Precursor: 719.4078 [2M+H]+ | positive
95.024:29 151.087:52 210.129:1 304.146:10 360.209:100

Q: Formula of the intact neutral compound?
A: C20H26FN3O2
Q: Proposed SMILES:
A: CC(C)(C)n1cc(C(=O)NCC2(c3ccc(F)cc3)CCOCC2)cn1
Q: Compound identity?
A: 1-tert-butyl-N-{[4-(4-fluorophenyl)oxan-4-yl]methyl}-1H-pyrazole-4-carboxamide
Q: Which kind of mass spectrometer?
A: Bruker timsTOF Pro 2
Q: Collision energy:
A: stepped 20/40/60 eV
Q: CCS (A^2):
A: 273.9
